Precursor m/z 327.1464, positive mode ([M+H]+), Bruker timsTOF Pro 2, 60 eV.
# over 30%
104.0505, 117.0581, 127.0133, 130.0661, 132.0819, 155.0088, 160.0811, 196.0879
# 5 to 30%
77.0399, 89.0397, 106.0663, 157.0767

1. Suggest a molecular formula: C17H18N4O3
2. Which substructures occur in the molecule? lactam; benzene ring
3. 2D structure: CN1CC(c2nc(C3CC(=O)N(c4ccccc4)C3)no2)CC1=O
